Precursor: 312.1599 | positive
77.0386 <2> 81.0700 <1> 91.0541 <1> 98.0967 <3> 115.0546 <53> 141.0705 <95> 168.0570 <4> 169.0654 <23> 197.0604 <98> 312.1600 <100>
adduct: [M+H]+
formula: C19H21NO3
fragments: 197.0604 C13H9O2+; 169.0654 C12H9O+; 168.0570 C12H8O+; 141.0705 C11H9+
smiles: CC1CN(C(=O)c2cccc(Oc3ccccc3)c2)CC1CO
instrument: Bruker timsTOF Pro 2
collision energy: stepped 20/40/60 eV
ccs: 177.2
